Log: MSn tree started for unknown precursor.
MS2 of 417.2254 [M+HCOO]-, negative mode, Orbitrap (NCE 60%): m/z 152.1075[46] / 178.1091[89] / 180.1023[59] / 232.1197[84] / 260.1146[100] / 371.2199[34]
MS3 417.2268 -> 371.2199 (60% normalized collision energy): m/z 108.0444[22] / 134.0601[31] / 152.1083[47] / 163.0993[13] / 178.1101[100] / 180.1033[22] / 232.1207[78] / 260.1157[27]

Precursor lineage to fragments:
C20H29N6O4- -(CH2O2)-> C19H27N6O2-
formula: C19H28N6O2
smiles: O=C(Nc1cnc(N2CCNCC2)nc1)C1CC(=O)N(C2CCCCC2)C1
